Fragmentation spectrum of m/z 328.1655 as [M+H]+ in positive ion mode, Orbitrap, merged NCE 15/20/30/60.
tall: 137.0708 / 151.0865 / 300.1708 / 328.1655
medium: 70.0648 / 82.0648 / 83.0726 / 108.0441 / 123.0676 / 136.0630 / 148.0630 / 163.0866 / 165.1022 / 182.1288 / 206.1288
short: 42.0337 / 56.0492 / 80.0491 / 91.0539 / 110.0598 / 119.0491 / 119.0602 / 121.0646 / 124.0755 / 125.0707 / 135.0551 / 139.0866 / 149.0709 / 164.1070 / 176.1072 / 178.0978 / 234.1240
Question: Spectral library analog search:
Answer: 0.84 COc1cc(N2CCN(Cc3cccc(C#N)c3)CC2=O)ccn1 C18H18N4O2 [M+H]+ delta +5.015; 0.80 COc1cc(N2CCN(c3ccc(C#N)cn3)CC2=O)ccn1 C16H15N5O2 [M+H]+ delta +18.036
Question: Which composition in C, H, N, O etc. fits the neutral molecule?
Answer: C18H21N3O3
Question: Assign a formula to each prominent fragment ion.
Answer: 300.1708 C17H22N3O2+; 151.0865 C8H11N2O+; 137.0708 C7H9N2O+
Question: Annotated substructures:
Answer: lactam, methoxy, tertiary amine, benzene ring, pyridine, piperazine
Question: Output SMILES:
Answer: COc1cc(N2CCN(CCOc3ccccc3)CC2=O)ccn1
